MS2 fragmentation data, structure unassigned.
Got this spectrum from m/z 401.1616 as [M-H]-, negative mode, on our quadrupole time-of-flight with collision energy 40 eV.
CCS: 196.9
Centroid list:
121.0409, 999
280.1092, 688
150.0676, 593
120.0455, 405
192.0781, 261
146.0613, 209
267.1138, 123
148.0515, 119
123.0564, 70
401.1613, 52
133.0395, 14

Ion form [M-H]-; neutral M computed as 401.1616 + 1.0073 = 402.1689.
We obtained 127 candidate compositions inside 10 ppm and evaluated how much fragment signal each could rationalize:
C13H20F2N10O3 +0.2 ppm, 100%
C23H22N4O3 -0.8 ppm, 100%
C15H26N6O5S +0.8 ppm, 100%
Coverage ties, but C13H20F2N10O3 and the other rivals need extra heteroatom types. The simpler C23H22N4O3 is right (-0.8 ppm; RDBE 15).
Main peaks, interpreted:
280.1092 C16H14N3O2-, loss of C7H7NO
192.0781 C9H10N3O2-, loss of C14H11NO
150.0676 C7H8N3O-, loss of C16H13NO2
121.0409 C6H5N2O-, loss of C17H16N2O2
120.0455 C7H6NO-, loss of C16H15N3O2
Fragment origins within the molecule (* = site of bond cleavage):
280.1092 *C(CC(=O)N1CCc2nc[nH]c(=O)c2C1)c1ccccc1
192.0781 *CC(=O)N1CCc2nc[nH]c(=O)c2C1
150.0676 *N1CCc2nc[nH]c(=O)c2C1
120.0455 *NC(=O)c1ccccc1
Structure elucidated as O=C(NC(CC(=O)N1CCc2nc[nH]c(=O)c2C1)c1ccccc1)c1ccccc1; its formula is C23H22N4O3.
